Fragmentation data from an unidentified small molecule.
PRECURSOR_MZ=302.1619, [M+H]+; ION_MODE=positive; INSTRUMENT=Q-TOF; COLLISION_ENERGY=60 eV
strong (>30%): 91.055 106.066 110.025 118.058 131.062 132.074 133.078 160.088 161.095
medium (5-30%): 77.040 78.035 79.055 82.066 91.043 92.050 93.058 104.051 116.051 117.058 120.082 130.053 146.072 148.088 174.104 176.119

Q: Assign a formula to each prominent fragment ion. 176.119 C10H14N3+; 160.088 C9H10N3+; 133.078 C8H9N2+; 131.062 C8H7N2+; 110.025 C5H4NO2+. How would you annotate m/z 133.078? C8H9N2+. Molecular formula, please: C15H19N5O2. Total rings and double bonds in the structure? 9. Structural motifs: amide; pyrrolidine. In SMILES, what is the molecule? Cc1ocnc1C(=O)N1CCCC1c1ccc(N(C)C)nn1.
